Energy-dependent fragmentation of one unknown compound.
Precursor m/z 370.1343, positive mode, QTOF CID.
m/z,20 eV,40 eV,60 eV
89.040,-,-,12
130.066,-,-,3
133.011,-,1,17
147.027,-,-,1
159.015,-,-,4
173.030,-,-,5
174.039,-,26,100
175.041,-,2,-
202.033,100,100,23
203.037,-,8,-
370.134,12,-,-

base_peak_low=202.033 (C11H8NOS+); base_peak_high=174.039 (C10H8NS+)
Adduct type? [M+H]+. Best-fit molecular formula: C18H19N5O2S. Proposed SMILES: Cc1nc(-c2ccc(C(=O)N3CCCCC3c3nc(=O)[nH][nH]3)cc2)cs1.
